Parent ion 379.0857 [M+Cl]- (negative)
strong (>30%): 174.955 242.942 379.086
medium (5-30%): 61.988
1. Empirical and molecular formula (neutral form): C18H17FN2O4
2. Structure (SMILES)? c1(-c2ccc(C(O)CNC(=O)NCc3ccc(F)cc3)o2)ccco1
3. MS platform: Orbitrap ID-X
4. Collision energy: NCE 15
